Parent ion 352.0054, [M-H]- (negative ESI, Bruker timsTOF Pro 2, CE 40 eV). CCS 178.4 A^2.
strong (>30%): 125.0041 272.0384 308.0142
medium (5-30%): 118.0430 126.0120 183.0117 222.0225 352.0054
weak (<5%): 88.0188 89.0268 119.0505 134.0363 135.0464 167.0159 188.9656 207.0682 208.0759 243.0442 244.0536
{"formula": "C15H12ClNO5S", "smiles": "c12ccc(S(=O)(=O)Nc3ccc(Cl)c(C(=O)O)c3)cc1CCO2", "name": "2-chloro-5-(2,3-dihydro-1-benzofuran-5-sulfonamido)benzoic acid"}
